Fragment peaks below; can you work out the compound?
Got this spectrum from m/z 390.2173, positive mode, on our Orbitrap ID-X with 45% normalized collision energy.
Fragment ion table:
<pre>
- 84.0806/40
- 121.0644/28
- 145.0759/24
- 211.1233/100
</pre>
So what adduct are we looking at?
[M+H]+
Give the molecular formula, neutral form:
C24H27N3O2
Proposed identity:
R-IMPP
Tentative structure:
COc1ccc(CCC(=O)N(c2nccc3ccccc23)C2CCCNC2)cc1
